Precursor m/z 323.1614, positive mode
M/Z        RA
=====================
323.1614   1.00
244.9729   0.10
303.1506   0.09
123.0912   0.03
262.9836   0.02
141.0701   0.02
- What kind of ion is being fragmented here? [M+H]+
- Formulas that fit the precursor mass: C17H18N6O (-0.3 ppm), C13H23FN2O6 (+0.3 ppm), C9H22N8O3S (+1.8 ppm), C15H28FO2PS (+3.0 ppm), C14H24F2N2O2S (+4.6 ppm); 20 CHNOPSFCl formulas within 5 ppm
- What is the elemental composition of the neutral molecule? C17H18N6O
- Label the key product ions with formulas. 123.0912 C7H11N2+
- Elucidated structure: CC(C)c1ncncc1C(=O)Nc1cccc(-c2nncn2C)c1
- MS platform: Orbitrap ID-X
- Energy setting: 20% (normalized)
